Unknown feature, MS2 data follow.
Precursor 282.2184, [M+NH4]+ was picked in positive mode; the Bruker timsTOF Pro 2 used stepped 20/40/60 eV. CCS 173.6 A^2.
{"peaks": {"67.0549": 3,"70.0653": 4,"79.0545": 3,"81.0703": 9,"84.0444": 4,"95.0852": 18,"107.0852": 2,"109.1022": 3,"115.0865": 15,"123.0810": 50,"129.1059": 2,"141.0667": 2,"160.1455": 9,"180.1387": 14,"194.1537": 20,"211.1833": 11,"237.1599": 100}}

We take [M+NH4]+, so the intact neutral weighs 282.2184 - 18.0338 = 264.1846 Da.
Formula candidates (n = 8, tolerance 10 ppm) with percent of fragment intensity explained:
C8H24N8S +0.4 ppm, 50%
C15H24N2O2 +3.0 ppm, 99%
C13H29O3P -3.2 ppm, 42%
C8H21FN8O +8.9 ppm, 60%
m/z 141.0667 fits C15H24N2O2 (as C6H9N2O2+) and rules out C8H21FN8O.
Formula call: C15H24N2O2 | +3.0 ppm | RDBE 5
Proposed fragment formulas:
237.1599 C13H21N2O2+, loss of C2H7N
194.1537 C12H20NO+, loss of C3H8N2O
180.1387 C11H18NO+, loss of C4H10N2O
123.0810 C8H11O+, loss of C7H17N3O
115.0865 C5H11N2O+, loss of C10H17NO
95.0852 C7H11+, loss of C8H17N3O2
84.0444 C4H6NO+, loss of C11H22N2O
81.0703 C6H9+, loss of C9H19N3O2
70.0653 C4H8N+, loss of C11H20N2O2
The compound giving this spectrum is 1-(2-cyclohexylideneacetyl)-6-methylpiperidine-3-carboxamide, C15H24N2O2, SMILES CC1CCC(C(N)=O)CN1C(=O)C=C1CCCCC1.
